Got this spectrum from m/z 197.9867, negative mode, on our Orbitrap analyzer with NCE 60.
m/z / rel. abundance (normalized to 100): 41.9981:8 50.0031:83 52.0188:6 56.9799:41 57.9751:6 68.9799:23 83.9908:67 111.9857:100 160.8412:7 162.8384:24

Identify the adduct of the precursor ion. [M-H]-. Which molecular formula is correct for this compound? C7H5NO4S.
